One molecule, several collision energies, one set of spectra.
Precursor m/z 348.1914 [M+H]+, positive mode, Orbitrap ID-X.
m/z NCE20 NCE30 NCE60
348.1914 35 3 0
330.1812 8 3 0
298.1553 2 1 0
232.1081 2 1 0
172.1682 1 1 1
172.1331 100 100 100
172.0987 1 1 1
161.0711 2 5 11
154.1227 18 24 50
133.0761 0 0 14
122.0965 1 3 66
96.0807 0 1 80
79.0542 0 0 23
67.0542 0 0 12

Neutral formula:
C18H25N3O4
Can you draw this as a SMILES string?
COCC1(O)CCN(C(C)C(=O)N2CC(=O)Nc3ccccc32)CC1
